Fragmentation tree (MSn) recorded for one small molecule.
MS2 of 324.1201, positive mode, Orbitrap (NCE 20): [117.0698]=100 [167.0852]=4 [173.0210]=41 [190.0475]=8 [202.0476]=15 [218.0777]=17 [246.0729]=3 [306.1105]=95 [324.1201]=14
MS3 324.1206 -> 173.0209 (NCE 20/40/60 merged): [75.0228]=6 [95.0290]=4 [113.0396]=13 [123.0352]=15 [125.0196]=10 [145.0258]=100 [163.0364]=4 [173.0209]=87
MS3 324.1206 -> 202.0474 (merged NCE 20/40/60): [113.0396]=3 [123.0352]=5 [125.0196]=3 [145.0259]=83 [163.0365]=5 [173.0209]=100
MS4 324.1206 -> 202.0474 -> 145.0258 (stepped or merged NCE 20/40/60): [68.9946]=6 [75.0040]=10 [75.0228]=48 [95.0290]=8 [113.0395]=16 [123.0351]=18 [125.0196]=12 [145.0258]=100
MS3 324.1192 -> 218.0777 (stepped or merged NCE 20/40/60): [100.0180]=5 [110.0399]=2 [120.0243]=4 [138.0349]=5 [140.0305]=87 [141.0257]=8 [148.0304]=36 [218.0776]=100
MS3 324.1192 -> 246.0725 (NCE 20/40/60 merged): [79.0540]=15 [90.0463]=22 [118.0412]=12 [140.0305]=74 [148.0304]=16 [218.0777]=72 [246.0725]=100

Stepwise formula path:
C17H17F3NO2+ -(C9H13NO)-> C8H4F3O+
C17H17F3NO2+ -(C8H10O)-> C9H7F3NO+ -(C2H3NO)-> C7H4F3+
1. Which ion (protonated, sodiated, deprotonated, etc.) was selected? [M+H]+
2. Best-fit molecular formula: C17H16F3NO2
3. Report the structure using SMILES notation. O=C(NCC(O)Cc1ccccc1)c1cccc(C(F)(F)F)c1
